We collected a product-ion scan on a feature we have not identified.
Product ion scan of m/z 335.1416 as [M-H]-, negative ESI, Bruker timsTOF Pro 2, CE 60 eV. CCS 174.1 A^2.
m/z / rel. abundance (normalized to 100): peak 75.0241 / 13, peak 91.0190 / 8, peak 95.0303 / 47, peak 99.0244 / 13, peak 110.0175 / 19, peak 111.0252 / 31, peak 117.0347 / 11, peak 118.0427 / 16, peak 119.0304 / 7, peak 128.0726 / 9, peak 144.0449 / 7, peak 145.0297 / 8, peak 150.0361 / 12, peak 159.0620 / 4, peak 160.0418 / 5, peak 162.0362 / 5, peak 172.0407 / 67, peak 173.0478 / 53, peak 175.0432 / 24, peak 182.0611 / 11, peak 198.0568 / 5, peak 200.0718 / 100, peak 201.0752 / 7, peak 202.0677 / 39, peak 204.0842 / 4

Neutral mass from [M-H]-: 335.1416 + 1.0073 = 336.1489 Da.
Elemental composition C17H21FN2O4 (+1.0 ppm, RDBE 8), picked from 51 formulas within 10 ppm.
Subformula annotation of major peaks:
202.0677 C12H9FNO-, loss of C5H11NO3
200.0718 C12H10NO2-, loss of C5H10FNO2
173.0478 C10H7NO2-, loss of C7H13FNO2
172.0407 C10H6NO2-, loss of C7H14FNO2
150.0361 C8H5FNO-, loss of C9H15NO3
111.0252 C6H4FO-, loss of C11H16N2O3
110.0175 C6H3FO-, loss of C11H17N2O3
95.0303 C6H4F-, loss of C11H16N2O4
75.0241 C6H3-, loss of C11H17FN2O4
Annotation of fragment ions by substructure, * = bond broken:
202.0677 *c1cccc(F)c1C(=O)N1CCCCC1*
200.0718 *c1cccc(O)c1C(=O)N1CCCCC1*
111.0252 *c1c(O)cccc1F
110.0175 *c1c(O)cccc1F
Candidate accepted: O=C(C1CCCCN1C(=O)c1c(O)cccc1F)N1CCOCC1, C17H21FN2O4.
